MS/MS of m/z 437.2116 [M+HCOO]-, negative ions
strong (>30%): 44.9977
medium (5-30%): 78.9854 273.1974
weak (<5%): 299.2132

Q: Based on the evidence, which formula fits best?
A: C21H32N2O3S
Q: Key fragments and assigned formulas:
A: 273.1974 C17H25N2O-, 78.9854 CH3O2S-
Q: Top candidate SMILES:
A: CC(C)(C)c1ccc(C2(NC(=O)CN3CCS(=O)(=O)CC3)CCCC2)cc1
Q: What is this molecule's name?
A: N-[1-(4-tert-butylphenyl)cyclopentyl]-2-(1,1-dioxo-1lambda6-thiomorpholin-4-yl)acetamide
Q: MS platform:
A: Orbitrap ID-X
Q: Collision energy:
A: NCE 60
